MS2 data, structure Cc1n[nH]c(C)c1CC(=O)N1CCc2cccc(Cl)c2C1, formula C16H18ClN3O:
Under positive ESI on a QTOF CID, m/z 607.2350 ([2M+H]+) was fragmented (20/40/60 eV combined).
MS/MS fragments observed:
strong (>30%): 304.122
medium (5-30%): 109.077 168.058
